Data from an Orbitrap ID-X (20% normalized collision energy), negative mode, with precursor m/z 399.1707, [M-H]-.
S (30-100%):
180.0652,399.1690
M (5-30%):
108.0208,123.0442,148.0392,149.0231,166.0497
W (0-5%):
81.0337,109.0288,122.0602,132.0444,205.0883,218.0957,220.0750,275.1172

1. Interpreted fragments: 180.0652 C9H10NO3-, 149.0231 C8H5O3-, 123.0442 C7H7O2-
2. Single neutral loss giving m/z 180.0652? C16H13N
3. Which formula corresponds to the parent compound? C25H24N2O3
4. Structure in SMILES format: COc1ccccc1OCC(=O)NCC(c1ccccc1)c1c[nH]c2ccccc12
